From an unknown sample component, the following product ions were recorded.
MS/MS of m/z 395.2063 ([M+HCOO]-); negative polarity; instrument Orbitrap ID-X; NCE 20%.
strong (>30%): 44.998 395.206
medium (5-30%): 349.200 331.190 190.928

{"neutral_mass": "350.2093", "precursor_ion": "C21H31O7-", "fragments": "349.200 C20H29O5-, 331.190 C20H27O4-", "neutral_losses": "CH2O2 (formic acid from the adduct) to 349.200", "formula": "C20H30O5", "rdbe": "6", "class": "Lipids and lipid-like molecules > Prenol lipids > Diterpenoids", "np_class": "Terpenoids / Diterpenoids", "groups": "ketone; alcohol", "smiles": "C=C1C(=O)C23C(O)CC4C(C)(C)CCC(O)C4(CO)C2CCC1C3O", "name": "kamebakaurin", "main_genus": "Isodon"}
